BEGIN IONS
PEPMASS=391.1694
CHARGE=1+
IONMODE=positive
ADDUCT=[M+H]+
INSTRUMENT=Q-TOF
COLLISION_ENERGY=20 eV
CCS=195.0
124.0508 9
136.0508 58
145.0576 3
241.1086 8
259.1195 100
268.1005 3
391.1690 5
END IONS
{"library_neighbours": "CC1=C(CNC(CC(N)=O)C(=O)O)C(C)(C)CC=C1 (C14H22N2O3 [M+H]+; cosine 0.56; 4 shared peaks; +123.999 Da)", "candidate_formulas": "C18H20F2N6O2 (+1.4 ppm), C13H20F6N6O (+4.7 ppm), C10H21F3N8O5 (+8.8 ppm); 118 CHNOPSFCl formulas within 10 ppm", "formula": "C18H20F2N6O2", "smiles": "COc1ccccc1NC(=O)c1c(C)n[nH]c1NCc1cnn(CC(F)F)c1"}
